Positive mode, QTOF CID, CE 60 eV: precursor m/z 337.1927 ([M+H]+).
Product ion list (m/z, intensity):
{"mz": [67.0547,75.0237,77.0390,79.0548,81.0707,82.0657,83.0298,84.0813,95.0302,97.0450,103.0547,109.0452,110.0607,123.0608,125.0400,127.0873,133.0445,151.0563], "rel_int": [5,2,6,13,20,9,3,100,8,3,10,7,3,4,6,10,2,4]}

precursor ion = C18H26FN2O3+
fragments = 127.0873 C6H11N2O+, 125.0400 C7H6FO+, 109.0452 C7H6F+, 103.0547 C8H7+, 95.0302 C6H4F+, 84.0813 C5H10N+, 82.0657 C5H8N+, 81.0707 C6H9+
diagnostic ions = 109.0452 = fluorobenzyl; 77.0390 = phenyl
formula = C18H25FN2O3
rdbe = 7
groups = alcohol, urea, benzene ring, pyrrolidine, aryl fluoride
smiles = O=C(NC1CCC(O)CC1)N1CCCC1COc1ccc(F)cc1
